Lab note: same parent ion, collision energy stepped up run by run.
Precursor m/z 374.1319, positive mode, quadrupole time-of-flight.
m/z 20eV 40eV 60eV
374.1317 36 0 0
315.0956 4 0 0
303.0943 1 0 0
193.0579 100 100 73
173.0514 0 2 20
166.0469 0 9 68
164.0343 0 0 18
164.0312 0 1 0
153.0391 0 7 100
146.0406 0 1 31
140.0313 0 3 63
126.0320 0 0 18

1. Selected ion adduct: [M+H]+
2. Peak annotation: 193.0579 C10H7F2N2+, 173.0514 C10H6FN2+, 164.0343 C8H6NO3+, 146.0406 C9H5FN+
3. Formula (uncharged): C19H17F2N3O3
4. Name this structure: 2-(3-{[1-(2,4-difluorophenyl)-1H-pyrazol-3-yl]methoxy}phenoxy)-N-methylacetamide
5. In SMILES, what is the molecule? CNC(=O)COc1cccc(OCc2ccn(-c3ccc(F)cc3F)n2)c1
